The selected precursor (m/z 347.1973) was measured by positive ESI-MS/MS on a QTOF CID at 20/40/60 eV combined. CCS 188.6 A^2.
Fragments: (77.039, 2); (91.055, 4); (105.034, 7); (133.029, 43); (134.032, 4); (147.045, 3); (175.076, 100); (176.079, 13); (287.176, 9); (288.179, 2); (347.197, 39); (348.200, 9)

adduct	[M+H]+
formula	C19H26N2O4
smiles	CC(CC(=O)O)N1CCN(C(=O)c2cccc3c2OCC3(C)C)CC1
